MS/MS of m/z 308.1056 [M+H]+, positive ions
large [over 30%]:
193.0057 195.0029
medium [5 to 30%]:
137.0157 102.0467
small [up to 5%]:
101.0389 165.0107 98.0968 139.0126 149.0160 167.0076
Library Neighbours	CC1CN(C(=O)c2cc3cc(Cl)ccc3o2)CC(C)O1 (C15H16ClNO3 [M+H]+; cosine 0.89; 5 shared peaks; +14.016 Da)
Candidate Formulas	C14H17N3O3S (-2.4 ppm), C16H18ClNO3 (+2.6 ppm), C15H18NO4P (+3.2 ppm), C13H22ClNO3S (-8.4 ppm); 46 CHNOPSFCl formulas within 10 ppm
Formula	C16H18ClNO3
Groups	amide; benzene ring; morpholine; furan; aryl chloride
Smiles	Cc1c(C(=O)N2CC(C)OC(C)C2)oc2c(Cl)cccc12
Instrument	Bruker timsTOF Pro 2
Collision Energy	40 eV
Ccs	169.9
